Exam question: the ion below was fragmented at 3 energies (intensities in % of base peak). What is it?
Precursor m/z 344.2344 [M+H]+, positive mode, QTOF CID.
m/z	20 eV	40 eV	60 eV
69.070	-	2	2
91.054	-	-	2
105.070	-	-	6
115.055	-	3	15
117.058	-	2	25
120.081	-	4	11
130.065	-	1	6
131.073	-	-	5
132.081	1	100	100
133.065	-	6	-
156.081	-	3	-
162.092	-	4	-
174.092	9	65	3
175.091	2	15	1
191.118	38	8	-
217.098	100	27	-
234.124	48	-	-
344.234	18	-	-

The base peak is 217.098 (C12H13N2O2+) when the collision energy is low and 132.081 (C9H10N+) when it is high.
Fragments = 234.124 C12H16N3O2+, 217.098 C12H13N2O2+, 191.118 C11H15N2O+, 174.092 C11H12NO+, 132.081 C9H10N+, 120.081 C8H10N+, 117.058 C8H7N+, 115.055 C9H7+
Formula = C20H29N3O2
Smiles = CC(=O)Nc1cccc2c1CCN(C(=O)NC1CCCCCCC1)C2
Name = N-cyclooctyl-5-acetamido-1,2,3,4-tetrahydroisoquinoline-2-carboxamide
